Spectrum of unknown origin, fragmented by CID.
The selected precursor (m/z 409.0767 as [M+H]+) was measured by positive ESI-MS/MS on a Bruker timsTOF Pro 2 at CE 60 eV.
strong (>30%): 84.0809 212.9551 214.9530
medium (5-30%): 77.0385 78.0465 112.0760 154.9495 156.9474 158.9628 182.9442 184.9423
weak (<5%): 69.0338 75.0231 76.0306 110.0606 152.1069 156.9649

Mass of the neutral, [M+H]+ basis: 409.0767 - 1.0073 = 408.0694 Da
The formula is C18H21BrN2O4 (+2.3 ppm, RDBE 9).
Top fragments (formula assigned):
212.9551 C8H6BrO2+, loss of C10H16N2O2
182.9442 C7H4BrO+, loss of C11H18N2O3
156.9649 C6H6Br+, loss of C12H16N2O4
154.9495 C6H4Br+, loss of C12H18N2O4
112.0760 C6H10NO+, loss of C12H12BrNO3
84.0809 C5H10N+, loss of C13H12BrNO4; tetrahydropyridinium (piperidine type)
78.0465 C6H6+, loss of C12H16BrN2O4
77.0385 C6H5+, loss of C12H17BrN2O4; phenyl
75.0231 C6H3+, loss of C12H19BrN2O4
Parts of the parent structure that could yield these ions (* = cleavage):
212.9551 *Cc1cc(Br)c2c(c1)OCO2
84.0809 *C1CCCN(*)C1
Conclusion: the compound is O=C(NCc1cc(Br)c2c(c1)OCO2)C1CCCN(C(=O)C2CC2)C1, formula C18H21BrN2O4.
No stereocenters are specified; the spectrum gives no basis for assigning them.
